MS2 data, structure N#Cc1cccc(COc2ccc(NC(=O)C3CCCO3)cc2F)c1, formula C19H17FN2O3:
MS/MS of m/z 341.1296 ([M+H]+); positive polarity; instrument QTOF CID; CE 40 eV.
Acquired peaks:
| Peak m/z | int [%] |
| ---: | ---: |
| 71.051 | 89 |
| 89.039 | 7 |
| 116.050 | 100 |
| 126.036 | 7 |
| 127.043 | 14 |
| 137.028 | 4 |
| 151.044 | 6 |
| 153.023 | 5 |
| 179.039 | 12 |
| 179.074 | 6 |
| 207.070 | 10 |
| 243.095 | 5 |
